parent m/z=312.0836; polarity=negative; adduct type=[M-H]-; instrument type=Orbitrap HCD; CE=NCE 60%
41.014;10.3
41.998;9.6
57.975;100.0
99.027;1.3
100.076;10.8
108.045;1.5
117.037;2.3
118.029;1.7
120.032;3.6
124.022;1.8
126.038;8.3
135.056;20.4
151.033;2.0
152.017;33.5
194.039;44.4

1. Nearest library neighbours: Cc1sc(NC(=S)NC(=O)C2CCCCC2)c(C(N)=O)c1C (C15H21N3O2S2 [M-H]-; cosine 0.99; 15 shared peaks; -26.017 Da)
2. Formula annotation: C13H19N3O2S2
3. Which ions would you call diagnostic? 41.998 = cyanate
4. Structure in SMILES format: Cc1sc(NC(=S)NC(=O)CC(C)C)c(C(N)=O)c1C
